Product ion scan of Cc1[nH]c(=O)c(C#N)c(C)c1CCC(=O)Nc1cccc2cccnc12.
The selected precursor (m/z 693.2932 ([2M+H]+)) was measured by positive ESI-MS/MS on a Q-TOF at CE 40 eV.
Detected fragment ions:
145.0743 10
163.0765 8
329.1398 21
347.1520 100
